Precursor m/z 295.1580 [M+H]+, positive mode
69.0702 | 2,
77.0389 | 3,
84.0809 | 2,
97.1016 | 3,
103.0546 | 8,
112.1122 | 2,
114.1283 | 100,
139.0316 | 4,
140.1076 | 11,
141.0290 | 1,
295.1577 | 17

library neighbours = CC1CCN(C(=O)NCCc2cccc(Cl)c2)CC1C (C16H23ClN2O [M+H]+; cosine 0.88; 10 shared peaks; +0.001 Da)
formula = C16H23ClN2O
fragments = 140.1076 C8H14NO+; 139.0316 C8H8Cl+; 114.1283 C7H16N+; 103.0546 C8H7+; 97.1016 C7H13+; 77.0389 C6H5+
diagnostic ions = 77.0389 = phenyl
rdbe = 6
smiles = CC1CCN(C(=O)NCCc2cccc(Cl)c2)C(C)C1
name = rac-(2R,4R)-N-[2-(3-chlorophenyl)ethyl]-2,4-dimethylpiperidine-1-carboxamide
instrument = Bruker timsTOF Pro 2
collision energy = 20/40/60 eV combined
ccs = 166.0
